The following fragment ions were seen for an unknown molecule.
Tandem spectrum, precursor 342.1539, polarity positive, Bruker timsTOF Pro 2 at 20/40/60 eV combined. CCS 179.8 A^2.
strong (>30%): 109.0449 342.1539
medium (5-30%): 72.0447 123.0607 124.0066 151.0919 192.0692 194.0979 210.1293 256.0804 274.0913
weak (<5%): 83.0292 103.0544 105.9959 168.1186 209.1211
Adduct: [M+H]+
Neutral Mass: 341.1461
Precursor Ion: C17H25FNO3S+
Fragments: 210.1293 C12H17FNO+; 194.0979 C11H13FNO+; 192.0692 C7H14NO3S+; 151.0919 C10H12F+; 109.0449 C7H6F+
Diagnostic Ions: 109.0449 = fluorobenzyl
Formula: C17H24FNO3S
Rdbe: 6
Groups: amide, benzene ring, aryl fluoride
Smiles: CC(C)(CNC(=O)CS(=O)(=O)C1CCCC1)c1cccc(F)c1
